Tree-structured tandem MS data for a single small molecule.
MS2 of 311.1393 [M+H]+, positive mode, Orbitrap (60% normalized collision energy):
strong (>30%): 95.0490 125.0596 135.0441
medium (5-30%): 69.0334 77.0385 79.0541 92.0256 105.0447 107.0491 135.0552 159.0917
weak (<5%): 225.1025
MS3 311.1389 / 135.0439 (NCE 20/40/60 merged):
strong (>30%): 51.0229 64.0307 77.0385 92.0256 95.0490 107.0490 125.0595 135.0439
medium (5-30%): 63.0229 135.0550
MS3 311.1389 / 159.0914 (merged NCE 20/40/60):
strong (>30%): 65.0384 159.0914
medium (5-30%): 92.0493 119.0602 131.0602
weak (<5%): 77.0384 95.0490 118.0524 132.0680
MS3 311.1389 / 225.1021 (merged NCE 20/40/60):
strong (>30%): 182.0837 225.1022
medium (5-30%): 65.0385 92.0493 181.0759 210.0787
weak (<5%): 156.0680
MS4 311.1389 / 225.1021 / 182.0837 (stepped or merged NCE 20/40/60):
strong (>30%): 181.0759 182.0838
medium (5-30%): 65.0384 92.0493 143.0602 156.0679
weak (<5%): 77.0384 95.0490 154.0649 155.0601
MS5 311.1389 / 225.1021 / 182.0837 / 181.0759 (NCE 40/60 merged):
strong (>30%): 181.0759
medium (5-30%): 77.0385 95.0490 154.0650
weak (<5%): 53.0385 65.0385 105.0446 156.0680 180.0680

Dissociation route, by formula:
C18H19N2O3+, minus C10H12N2O gives C8H7O2+
C18H19N2O3+, minus C8H8O3 gives C10H11N2+
C18H19N2O3+, minus C4H6O2 gives C14H13N2O+, minus C2H3O gives C12H10N2+, minus H gives C12H9N2+
FORMULA: C18H18N2O3
NAME: 5-(3-methoxybenzoyl)-4-methyl-1,3,4,5-tetrahydro-2H-1,5-benzodiazepin-2-one
SMILES: COc1cccc(C(=O)N2c3ccccc3NC(=O)CC2C)c1
